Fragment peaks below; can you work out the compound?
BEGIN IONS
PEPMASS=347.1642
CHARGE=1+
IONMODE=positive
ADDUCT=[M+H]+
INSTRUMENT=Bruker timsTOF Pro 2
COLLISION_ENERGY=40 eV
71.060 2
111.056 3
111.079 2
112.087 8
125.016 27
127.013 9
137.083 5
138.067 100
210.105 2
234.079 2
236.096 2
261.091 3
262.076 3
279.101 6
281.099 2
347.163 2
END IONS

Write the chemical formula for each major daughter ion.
138.067 C6H8N3O+; 125.016 C7H6Cl+; 112.087 C5H10N3+
Looking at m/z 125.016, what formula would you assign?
C7H6Cl+
Characteristic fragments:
125.016 = chlorobenzyl
Top-ranked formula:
C18H23ClN4O
What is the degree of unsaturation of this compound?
9
Key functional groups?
amide, aniline nitrogen, benzene ring, pyrazole, aryl chloride
Best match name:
5-amino-N-[(2-chlorophenyl)methyl]-N-cyclopentyl-1,3-dimethyl-1H-pyrazole-4-carboxamide
SMILES:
Cc1nn(C)c(N)c1C(=O)N(Cc1ccccc1Cl)C1CCCC1
